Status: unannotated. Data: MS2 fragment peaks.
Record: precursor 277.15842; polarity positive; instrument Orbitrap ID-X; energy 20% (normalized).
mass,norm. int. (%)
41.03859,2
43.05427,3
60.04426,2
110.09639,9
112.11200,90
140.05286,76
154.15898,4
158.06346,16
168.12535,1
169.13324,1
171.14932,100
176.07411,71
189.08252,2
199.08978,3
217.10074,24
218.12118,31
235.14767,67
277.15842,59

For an [M+H]+ ion, the uncharged species has mass 277.15842 - 1.0073 = 276.1511 Da.
8 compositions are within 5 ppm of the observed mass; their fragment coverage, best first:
C12H24N2O3S +1.4 ppm, 99%
C10H18F2N6O +0.5 ppm, 80%
C13H17FN6 +4.6 ppm, 59%
C12H22ClFN4 -2.0 ppm, 21%
C12H21F5O -0.4 ppm, 5%
m/z 140.05286: C7H10NS+ (C12H24N2O3S); unassigned (C10H18F2N6O).
Consensus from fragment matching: C12H24N2O3S (+1.4 ppm error, RDBE 2).
With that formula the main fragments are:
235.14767 C10H23N2O2S+, loss of ketene (C2H2O)
176.07411 C7H14NO2S+, loss of C5H11NO
171.14932 C9H19N2O+, loss of C3H6O2S
140.05286 C7H10NS+, loss of C5H15NO3
112.11200 C7H14N+, loss of C5H11NO3S
Hence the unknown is CCC1CN(S(=O)(=O)C(C)C)CCC1NC(C)=O, corresponding to C12H24N2O3S.
